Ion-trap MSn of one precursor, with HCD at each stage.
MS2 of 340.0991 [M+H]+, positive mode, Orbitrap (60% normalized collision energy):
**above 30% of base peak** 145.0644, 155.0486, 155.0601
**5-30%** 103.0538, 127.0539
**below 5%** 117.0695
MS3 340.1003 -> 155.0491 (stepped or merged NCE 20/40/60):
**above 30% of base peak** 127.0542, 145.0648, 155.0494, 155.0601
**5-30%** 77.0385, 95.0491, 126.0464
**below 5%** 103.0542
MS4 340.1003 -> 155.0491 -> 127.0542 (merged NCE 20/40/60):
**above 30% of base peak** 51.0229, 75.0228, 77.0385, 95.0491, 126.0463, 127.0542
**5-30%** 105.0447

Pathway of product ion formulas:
C19H18NO3S+ -(C8H11NO2S)-> C11H7O+ -(CO)-> C10H7+
{"formula": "C19H17NO3S", "class": "Naphthalenecarboxylic acids and derivatives", "smiles": "CCc1cc(C(=O)OC)c(NC(=O)c2cccc3ccccc23)s1"}
